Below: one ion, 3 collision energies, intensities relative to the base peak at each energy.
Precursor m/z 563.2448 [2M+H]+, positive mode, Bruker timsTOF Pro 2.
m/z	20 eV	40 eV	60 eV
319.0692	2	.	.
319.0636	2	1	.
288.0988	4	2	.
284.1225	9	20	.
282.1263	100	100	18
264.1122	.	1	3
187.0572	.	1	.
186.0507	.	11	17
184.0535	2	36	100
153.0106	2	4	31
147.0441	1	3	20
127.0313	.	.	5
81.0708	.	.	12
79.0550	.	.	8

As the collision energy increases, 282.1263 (C15H21ClNO2+) gives way to 184.0535 (C9H11ClNO+) as the dominant ion.
- Which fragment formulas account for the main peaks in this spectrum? 282.1263 C15H21ClNO2+; 184.0535 C9H11ClNO+; 153.0106 C8H6ClO+; 81.0708 C6H9+
- Which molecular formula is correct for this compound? C15H20ClNO2
- Give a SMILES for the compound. Cc1c(Cl)cccc1C(=O)N(C)C1CCC(O)CC1
